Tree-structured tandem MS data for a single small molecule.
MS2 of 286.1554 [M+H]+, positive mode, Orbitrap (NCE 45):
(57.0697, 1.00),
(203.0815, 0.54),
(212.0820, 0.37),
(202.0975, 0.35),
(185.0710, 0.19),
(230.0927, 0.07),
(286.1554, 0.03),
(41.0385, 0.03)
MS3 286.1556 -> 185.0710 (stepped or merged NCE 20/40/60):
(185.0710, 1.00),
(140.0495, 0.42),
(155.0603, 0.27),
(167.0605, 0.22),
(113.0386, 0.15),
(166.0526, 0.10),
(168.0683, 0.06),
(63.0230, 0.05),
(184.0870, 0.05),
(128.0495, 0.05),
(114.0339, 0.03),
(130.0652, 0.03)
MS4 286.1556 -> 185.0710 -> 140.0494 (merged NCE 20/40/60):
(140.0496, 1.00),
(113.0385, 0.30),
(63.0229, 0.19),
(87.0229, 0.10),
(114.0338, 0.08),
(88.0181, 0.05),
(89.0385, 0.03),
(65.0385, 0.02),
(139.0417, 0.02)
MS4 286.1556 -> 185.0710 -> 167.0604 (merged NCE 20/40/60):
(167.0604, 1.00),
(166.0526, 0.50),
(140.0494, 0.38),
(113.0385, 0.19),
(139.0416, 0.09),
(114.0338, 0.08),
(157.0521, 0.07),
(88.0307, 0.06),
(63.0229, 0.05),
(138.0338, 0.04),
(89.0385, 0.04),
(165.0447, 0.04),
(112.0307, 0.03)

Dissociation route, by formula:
C16H20N3O2+ -(C5H11NO)-> C11H9N2O+ -(CH3NO)-> C10H6N+
C16H20N3O2+ -(C5H11NO)-> C11H9N2O+ -(H2O)-> C11H7N2+
{"formula": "C16H19N3O2", "smiles": "CC(C)(C)C(=O)Nc1ccc(-c2cc(CO)ccn2)cn1"}
